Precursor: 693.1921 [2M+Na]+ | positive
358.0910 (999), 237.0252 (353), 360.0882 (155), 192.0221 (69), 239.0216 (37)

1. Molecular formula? C17H21NO2S2
2. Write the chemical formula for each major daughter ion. 358.0910 C17H21NNaO2S2+, 192.0221 C8H9NaO2S+
3. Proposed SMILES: COc1cccc(CS(=O)Cc2csc(C3CCCC3)n2)c1
4. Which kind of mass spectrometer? Bruker timsTOF Pro 2
5. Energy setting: 40 eV
6. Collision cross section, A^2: 249.9
